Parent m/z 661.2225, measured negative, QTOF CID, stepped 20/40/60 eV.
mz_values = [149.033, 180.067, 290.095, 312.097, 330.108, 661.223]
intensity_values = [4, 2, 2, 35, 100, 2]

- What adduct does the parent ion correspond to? [2M-H]-
- State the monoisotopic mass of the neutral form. 331.1144
- Provide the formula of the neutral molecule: C14H16F3N3O3
- Main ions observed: 312.097 C14H13F3N3O2-; 149.033 C5H4F3N2-
- Give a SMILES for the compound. Cc1c(C(F)(F)F)n[nH]c1C(=O)NC1CC2CC(C(=O)O)CC21
